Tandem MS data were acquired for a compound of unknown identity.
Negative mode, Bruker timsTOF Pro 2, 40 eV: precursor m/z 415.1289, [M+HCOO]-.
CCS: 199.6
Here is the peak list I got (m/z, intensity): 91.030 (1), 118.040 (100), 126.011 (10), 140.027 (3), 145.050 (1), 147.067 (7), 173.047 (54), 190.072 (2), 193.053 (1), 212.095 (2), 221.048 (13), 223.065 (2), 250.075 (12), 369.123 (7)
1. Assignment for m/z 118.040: C6H4N3-
2. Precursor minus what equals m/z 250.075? C7H7N3O2
3. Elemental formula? C18H19ClN6O
4. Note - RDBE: 12
5. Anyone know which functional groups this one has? aniline nitrogen; urea; benzene ring; pyridine; pyrrolidine; aryl chloride
6. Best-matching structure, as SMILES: O=C(NCc1nnc2ccccn12)NC1CCN(c2cccc(Cl)c2)C1
